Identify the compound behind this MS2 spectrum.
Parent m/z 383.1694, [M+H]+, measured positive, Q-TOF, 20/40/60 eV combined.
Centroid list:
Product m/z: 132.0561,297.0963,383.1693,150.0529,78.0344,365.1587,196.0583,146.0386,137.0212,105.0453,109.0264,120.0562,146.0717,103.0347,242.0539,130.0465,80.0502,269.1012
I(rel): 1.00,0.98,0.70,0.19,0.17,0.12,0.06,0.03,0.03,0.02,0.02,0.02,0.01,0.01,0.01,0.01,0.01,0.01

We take [M+H]+, so the intact neutral weighs 383.1694 - 1.0073 = 382.1621 Da.
Elemental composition C18H21F3N4O2 (+1.2 ppm, RDBE 9), picked from 94 formulas within 10 ppm.
Explaining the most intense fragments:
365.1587 C18H20F3N4O+, loss of water (H2O)
297.0963 C13H12F3N4O+, loss of C5H10O
150.0529 C6H7F3N+, loss of C12H15N3O2
132.0561 C7H6N3+, loss of C11H16F3NO2
78.0344 C5H4N+, loss of C13H18F3N3O2
Compound: c1ccc(-c2noc(C3(C(F)(F)F)CCN(CCC4(O)CCC4)C3)n2)cn1; Formula: C18H21F3N4O2
